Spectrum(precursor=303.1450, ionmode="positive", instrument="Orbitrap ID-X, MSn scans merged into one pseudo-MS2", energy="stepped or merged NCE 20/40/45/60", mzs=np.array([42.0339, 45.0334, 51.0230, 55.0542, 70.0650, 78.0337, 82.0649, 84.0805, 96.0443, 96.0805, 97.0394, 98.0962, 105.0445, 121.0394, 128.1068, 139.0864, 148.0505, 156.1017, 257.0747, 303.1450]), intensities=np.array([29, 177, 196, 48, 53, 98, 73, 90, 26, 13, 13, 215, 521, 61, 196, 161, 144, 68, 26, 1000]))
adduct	[M+H]+
precursor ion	C15H19N4O3+
formula	C15H18N4O3
smiles	n1cccc(-c2noc(C3CCCCN3C(=O)COC)n2)c1
name	2-METHOXY-1-{2-[3-(PYRIDIN-3-YL)-1,2,4-OXADIAZOL-5-YL]PIPERIDIN-1-YL}ETHAN-1-ONE
